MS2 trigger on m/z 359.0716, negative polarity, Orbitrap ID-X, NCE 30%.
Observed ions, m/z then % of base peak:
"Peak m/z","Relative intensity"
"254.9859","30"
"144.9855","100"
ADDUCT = [M-H]-
FORMULA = C17H14ClFN4O2
SMILES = O=C(COc1ccc(F)cc1Cl)NCc1ccc(-n2ccnc2)nc1
